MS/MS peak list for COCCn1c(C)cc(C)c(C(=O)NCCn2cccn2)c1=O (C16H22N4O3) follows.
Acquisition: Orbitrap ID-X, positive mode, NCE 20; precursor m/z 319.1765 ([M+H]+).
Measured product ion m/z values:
[208.097, 100];[251.139, 39];[319.176, 20];[226.107, 12]
